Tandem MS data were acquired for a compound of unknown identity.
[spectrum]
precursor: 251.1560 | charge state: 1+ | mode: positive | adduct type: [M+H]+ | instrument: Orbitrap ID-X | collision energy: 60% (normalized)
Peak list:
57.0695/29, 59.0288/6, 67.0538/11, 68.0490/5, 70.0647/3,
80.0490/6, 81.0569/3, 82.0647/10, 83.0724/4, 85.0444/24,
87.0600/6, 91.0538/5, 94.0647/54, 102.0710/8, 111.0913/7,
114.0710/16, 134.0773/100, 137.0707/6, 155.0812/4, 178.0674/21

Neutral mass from [M+H]+: 251.1560 - 1.0073 = 250.1487 Da.
How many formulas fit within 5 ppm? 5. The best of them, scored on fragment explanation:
C11H20F2N2O2 -2.2 ppm, 71%
C14H19FN2O +2.3 ppm, 62%
C12H24FO2P -4.3 ppm, 23%
m/z 134.0773: C6H10F2N+ (C11H20F2N2O2); unassigned (C14H19FN2O).
On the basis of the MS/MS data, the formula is C11H20F2N2O2 (-2.2 ppm; 2 rings and double bonds).
Product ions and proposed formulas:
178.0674 C7H10F2NO2+, loss of C4H11N
134.0773 C6H10F2N+, loss of C5H11NO2
114.0710 C6H9FN+, loss of C5H12FNO2
102.0710 C5H9FN+, loss of C6H12FNO2
94.0647 C6H8N+, loss of C5H13F2NO2
85.0444 C5H6F+, loss of C6H15FN2O2
82.0647 C5H8N+, loss of C6H13F2NO2
67.0538 C5H7+, loss of C6H14F2N2O2
57.0695 C4H9+, loss of C7H12F2N2O2; butyl cation
Which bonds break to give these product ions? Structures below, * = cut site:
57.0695 *C(C)(C)C
It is TERT-BUTYL 4-(AMINOMETHYL)-3,3-DIFLUOROPIPERIDINE-1-CARBOXYLATE, C11H20F2N2O2; SMILES string N1(C(=O)OC(C)(C)C)CCC(CN)C(F)(F)C1.
A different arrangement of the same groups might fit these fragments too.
